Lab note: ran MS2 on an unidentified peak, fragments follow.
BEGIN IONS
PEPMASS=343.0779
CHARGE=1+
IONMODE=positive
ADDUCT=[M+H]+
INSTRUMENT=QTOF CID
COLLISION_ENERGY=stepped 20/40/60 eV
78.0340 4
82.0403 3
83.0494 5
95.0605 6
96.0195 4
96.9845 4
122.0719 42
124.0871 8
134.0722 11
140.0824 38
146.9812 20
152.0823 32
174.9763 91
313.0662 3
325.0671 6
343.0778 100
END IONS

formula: C14H13ClF2N4O2
smiles: O=C(NCC1CCOC1c1ncn[nH]1)c1cc(F)c(F)cc1Cl
